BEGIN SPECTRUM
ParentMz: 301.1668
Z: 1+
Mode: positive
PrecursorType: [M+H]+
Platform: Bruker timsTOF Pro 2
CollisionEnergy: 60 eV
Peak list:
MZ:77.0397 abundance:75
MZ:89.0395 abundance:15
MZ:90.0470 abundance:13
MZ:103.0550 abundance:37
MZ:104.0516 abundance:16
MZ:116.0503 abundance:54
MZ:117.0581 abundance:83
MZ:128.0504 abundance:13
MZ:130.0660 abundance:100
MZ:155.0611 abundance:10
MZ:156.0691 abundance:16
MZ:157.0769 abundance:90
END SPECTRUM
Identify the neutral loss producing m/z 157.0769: C6H12N2O2
MolecularFormula: C16H20N4O2
Top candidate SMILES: CC1OCCN(Cc2ccn(-c3ccccc3)n2)C1C(N)=O
